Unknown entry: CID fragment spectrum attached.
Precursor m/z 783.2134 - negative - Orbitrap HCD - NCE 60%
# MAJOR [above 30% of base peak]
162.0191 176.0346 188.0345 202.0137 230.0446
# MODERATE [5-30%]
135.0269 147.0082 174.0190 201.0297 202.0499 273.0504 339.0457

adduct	[M-H]-
neutral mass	784.2194
precursor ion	C38H36ClN8O7S-
formula	C38H37ClN8O7S
rdbe	24
groups	amide; imide; benzene ring; thiophene; aryl chloride
smiles	Cc1sc2c(c1C)C(c1ccc(Cl)cc1)=NC(CC(=O)NCCCCNC(=O)COc1cccc3c1C(=O)N(C1CCC(=O)NC1=O)C3=O)c1nnc(C)n1-2
name	dBET1
